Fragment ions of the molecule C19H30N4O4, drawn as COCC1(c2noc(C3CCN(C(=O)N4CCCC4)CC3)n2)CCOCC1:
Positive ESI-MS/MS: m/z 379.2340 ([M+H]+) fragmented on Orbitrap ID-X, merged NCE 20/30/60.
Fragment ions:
55.054   47% [C4H7+] / 56.013   6% [C2H2NO+] / 56.049   3% [C3H6N+] / 67.054   3% [C5H7+] / 70.065   3% [C4H8N+] / 73.064   2% [C4H9O+] / 84.080   19% [C5H10N+] / 98.060   100% [C5H8NO+] / 112.075   17% [C6H10NO+] / 122.096   2% / 137.071   3% [C7H9N2O+] / 140.070   7% / 158.081   9% / 169.097   4% [C8H13N2O2+] / 201.077   4% [C10H9N4O+] / 209.128   8% [C11H17N2O2+] / 276.134   6% [C14H18N3O3+] / 379.234   18% [C19H31N4O4+]
